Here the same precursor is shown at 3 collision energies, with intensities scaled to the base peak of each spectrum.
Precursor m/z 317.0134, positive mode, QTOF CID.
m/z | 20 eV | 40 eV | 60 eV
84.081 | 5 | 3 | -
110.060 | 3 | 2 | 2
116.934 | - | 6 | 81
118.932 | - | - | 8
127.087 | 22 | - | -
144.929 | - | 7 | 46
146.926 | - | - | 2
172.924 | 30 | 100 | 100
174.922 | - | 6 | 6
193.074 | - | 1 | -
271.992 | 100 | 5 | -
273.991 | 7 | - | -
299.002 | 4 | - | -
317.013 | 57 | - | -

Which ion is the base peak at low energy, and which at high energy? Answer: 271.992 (C10H11BrNO3+) and 172.924 (C5H2BrO2+), respectively.
ADDUCT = [M+H]+
FORMULA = C11H13BrN2O4
SMILES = NC(=O)C1(O)CCCN(C(=O)c2coc(Br)c2)C1
